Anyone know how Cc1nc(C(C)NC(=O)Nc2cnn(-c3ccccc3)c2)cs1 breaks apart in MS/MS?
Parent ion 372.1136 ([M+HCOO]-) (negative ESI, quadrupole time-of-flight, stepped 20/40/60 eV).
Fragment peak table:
m/z 131.062: 0.08 / 141.049: 0.43 C6H9N2S- / 158.072: 0.35 C9H8N3- / 167.028: 0.68 C7H7N2OS- / 326.107: 1.00 C16H16N5OS-
